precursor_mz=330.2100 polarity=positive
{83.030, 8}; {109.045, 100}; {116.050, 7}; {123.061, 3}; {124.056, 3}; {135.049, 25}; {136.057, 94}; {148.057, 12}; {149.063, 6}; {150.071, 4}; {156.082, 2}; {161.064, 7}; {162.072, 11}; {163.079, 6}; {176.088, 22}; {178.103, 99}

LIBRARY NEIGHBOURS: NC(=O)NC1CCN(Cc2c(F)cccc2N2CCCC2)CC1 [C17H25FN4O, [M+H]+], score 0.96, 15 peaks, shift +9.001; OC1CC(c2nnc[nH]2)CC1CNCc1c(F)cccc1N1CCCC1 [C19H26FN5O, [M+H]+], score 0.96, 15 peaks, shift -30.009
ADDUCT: [M+H]+
FORMULA: C18H24FN5
DIAGNOSTIC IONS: 109.045 = fluorobenzyl
SMILES: Fc1cccc(N2CCCC2)c1CN1CCCC(c2nnc[nH]2)C1
INSTRUMENT: Bruker timsTOF Pro 2
COLLISION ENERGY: 60 eV
